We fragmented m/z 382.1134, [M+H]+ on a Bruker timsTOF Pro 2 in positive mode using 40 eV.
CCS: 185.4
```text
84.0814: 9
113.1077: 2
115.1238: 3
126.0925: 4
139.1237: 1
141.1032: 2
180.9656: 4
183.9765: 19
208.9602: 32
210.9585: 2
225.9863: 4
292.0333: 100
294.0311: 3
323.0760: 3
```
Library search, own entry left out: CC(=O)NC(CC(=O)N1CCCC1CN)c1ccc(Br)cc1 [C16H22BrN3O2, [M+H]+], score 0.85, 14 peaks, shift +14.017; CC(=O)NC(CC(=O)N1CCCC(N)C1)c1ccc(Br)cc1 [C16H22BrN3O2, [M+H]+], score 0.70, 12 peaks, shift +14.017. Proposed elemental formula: C17H24BrN3O2. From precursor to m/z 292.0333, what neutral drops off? C3H10N2O. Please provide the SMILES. O=C(CC(NC(C)=O)c1ccc(Br)cc1)N1CCCC1CNC.
